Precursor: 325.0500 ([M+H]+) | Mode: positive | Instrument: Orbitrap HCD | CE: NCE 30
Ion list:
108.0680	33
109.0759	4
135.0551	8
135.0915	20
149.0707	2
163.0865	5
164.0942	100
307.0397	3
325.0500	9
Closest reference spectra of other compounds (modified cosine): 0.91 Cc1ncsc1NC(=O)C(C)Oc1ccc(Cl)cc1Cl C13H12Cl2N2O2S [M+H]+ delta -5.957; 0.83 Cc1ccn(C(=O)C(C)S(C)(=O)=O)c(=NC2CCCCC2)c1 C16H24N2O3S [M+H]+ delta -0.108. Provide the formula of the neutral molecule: C15H14Cl2N2O2. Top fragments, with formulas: 164.0942 C9H12N2O+, 163.0865 C9H11N2O+, 135.0915 C8H11N2+, 135.0551 C7H7N2O+, 109.0759 C6H9N2+, 108.0680 C6H8N2+. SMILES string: Cc1ccnc(NC(=O)C(C)Oc2ccc(Cl)cc2Cl)c1.
